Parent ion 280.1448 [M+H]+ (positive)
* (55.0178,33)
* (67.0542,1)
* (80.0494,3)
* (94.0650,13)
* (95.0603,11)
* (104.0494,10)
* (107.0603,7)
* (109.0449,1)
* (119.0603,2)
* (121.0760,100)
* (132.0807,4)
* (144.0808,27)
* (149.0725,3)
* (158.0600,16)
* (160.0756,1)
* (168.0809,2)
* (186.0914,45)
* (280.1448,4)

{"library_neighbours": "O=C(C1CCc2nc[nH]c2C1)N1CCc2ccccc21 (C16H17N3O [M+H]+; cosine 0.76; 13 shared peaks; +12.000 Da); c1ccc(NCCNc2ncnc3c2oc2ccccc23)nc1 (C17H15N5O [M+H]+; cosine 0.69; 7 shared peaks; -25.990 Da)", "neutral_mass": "279.1372", "candidate_formulas": "C17H17N3O (+1.3 ppm), C9H18F5N3O (+1.9 ppm), C15H22NO2P (-4.6 ppm); 7 CHNOPSFCl formulas within 5 ppm", "formula": "C17H17N3O", "groups": "ketone; benzene ring; indole; imidazole", "name": "Ramosetron", "smiles": "O=C(c1cn(C)c2ccccc12)C1CCc2nc[nH]c2C1", "instrument": "Orbitrap ID-X", "collision_energy": "NCE 45"}
